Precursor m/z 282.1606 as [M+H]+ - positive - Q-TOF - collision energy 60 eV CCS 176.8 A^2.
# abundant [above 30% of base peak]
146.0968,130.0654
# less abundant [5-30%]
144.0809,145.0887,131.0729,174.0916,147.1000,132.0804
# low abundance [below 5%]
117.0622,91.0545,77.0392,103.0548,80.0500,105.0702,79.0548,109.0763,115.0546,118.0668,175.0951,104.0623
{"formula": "C17H19N3O", "smiles": "Cc1ccc(NCc2ccc3c(c2)CCC(=O)N3C)cn1"}
